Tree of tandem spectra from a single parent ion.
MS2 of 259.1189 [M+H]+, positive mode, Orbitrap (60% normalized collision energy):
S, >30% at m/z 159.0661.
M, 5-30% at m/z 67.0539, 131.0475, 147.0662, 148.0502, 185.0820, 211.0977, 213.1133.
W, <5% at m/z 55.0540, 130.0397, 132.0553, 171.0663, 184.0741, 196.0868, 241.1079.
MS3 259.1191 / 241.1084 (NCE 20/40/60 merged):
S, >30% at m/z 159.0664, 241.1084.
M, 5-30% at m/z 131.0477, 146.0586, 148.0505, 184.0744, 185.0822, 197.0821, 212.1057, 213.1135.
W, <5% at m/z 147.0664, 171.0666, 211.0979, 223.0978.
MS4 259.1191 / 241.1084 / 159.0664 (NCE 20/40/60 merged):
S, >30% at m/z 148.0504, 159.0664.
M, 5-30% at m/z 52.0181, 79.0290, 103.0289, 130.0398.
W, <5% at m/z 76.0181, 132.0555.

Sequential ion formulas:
C13H15N4O2+, minus H2O gives C13H13N4O+, minus C5H6O gives C8H7N4+
1. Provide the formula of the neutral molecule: C13H14N4O2
2. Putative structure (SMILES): O=C(O)C1CCN(c2ccc3nccnc3n2)CC1
